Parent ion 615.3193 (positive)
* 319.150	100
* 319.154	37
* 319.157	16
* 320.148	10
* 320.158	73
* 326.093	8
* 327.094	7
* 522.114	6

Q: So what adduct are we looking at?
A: [2M+Na]+
Q: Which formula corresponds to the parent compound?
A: C17H20N4O
Q: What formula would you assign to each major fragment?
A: 319.154 C17H20N4NaO+
Q: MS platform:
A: Bruker timsTOF Pro 2
Q: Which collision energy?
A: stepped 20/40/60 eV
Q: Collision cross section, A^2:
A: 244.5
